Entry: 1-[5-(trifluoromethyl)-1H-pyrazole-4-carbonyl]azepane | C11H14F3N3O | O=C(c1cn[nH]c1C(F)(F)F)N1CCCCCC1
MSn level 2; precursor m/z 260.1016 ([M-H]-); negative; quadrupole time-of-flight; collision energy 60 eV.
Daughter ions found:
{"ions": [[65.998, 6], [85.997, 14], [106.003, 100, "C4N3O-"], [134.010, 48, "C4HF3N2-"], [138.011, 20, "C5HFN3O-"], [151.019, 4], [160.012, 3, "C5HF3N3-"], [172.051, 3], [184.052, 3], [190.099, 4, "C10H12N3O-"]]}
